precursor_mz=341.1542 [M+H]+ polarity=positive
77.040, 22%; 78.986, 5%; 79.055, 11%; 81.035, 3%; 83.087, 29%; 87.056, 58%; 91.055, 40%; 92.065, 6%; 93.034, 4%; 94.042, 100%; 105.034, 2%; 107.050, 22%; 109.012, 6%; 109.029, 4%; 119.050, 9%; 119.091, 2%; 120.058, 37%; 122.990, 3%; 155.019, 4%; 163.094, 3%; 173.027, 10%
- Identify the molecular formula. C16H24N2O4S
- Deduced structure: c1(OCCNC(=O)NC2CCCCC2)ccc(S(C)(=O)=O)cc1
- MS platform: Bruker timsTOF Pro 2
- Collision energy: 60 eV
- CCS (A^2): 189.9
